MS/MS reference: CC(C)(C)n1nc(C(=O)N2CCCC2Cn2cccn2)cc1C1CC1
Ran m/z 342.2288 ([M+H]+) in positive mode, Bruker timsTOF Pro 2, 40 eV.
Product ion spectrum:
MAJOR [30-100%] at m/z 218.129 [C12H16N3O+] 135.056 [C7H7N2O+].
MODERATE [5-30%] at m/z 84.081 [C5H10N+].
MINOR [0-5%] at m/z 274.191 [C16H24N3O+].
Collision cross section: 188.8
